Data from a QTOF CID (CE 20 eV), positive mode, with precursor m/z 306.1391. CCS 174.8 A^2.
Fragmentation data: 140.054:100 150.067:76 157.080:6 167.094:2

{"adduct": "[M+H]+", "neutral_mass": "305.1310", "formula": "C14H19N5OS", "smiles": "CCc1ncc(NC(=O)NC(C)(C)c2ncc(C)s2)cn1"}
